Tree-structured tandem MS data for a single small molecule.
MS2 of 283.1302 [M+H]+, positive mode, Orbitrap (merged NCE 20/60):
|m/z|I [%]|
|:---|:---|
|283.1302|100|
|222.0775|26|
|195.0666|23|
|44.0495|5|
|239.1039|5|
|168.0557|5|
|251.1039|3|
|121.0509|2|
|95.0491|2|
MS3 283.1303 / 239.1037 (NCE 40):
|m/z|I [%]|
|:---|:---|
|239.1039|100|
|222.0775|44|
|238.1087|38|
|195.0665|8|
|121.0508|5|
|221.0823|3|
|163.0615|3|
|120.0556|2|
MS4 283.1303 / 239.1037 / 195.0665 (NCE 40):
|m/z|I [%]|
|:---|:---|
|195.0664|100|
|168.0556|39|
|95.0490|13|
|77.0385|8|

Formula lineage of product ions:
C14H15N6O+, minus C2H4O gives C12H11N6+, minus CH4N2 gives C11H7N4+
MolecularFormula:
C14H14N6O
Connectivity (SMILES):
OCCNc1nc(Nc2ccccc2)nc2nccnc12
